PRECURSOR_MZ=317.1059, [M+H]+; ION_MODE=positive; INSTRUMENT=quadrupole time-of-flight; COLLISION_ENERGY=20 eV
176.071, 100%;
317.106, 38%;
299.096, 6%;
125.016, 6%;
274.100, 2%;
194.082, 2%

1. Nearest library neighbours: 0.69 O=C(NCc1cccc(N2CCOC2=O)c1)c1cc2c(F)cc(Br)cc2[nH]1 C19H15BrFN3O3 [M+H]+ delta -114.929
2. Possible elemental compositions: C9H19Cl2FN6O (+1.5 ppm), C17H17ClN2O2 (+2.4 ppm), C15H22ClO3P (-2.8 ppm), C13H15F3N4S (+5.3 ppm), C12H17ClF4N2O (+6.5 ppm); 60 CHNOPSFCl formulas within 10 ppm
3. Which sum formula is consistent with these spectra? C17H17ClN2O2
4. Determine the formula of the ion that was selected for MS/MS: C17H18ClN2O2+
5. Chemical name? N-[(3-chlorophenyl)methyl]-2-oxo-1,2,5,6,7,8-hexahydroquinoline-3-carboxamide
6. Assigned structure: O=C(NCc1cccc(Cl)c1)c1cc2c([nH]c1=O)CCCC2
